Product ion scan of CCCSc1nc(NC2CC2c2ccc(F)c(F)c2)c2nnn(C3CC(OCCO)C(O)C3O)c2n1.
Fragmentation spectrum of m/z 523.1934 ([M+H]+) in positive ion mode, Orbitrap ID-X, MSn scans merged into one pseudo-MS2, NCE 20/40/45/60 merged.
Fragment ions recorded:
mass/charge: 57.0134 83.0291 101.0196 107.0291 127.0352 133.0447 151.0352 153.0509
Height: 14 31 13 22 58 100 19 79
